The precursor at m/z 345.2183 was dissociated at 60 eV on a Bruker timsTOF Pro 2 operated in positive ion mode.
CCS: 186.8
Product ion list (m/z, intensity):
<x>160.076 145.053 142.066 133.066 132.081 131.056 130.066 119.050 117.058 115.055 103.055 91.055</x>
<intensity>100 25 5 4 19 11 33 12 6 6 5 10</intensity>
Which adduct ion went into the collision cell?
[M+H]+
What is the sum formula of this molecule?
C20H28N2O3
Assigned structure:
CC(C)C1OCCCC1CNC(=O)CN1CCc2ccccc2C1=O
